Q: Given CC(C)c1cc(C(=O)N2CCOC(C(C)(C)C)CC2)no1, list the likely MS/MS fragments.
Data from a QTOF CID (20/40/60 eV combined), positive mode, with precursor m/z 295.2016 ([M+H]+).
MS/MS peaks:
strong (>30%): 211.109 199.108 181.098 138.056
medium (5-30%): 295.203 182.093 137.072 97.102
weak (<5%): 156.067
